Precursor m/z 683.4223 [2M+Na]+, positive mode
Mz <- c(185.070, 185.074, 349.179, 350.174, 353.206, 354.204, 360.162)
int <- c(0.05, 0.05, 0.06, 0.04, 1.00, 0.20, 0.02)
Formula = C17H26N6O
Fragments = 353.206 C17H26N6NaO+, 185.070 C9H10N2NaO+
Smiles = Cc1nn(C)c(C)c1C(=O)N1CCCCC1c1n[nH]c(C(C)C)n1
Instrument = Bruker timsTOF Pro 2
Collision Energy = stepped 20/40/60 eV
Ccs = 265.1
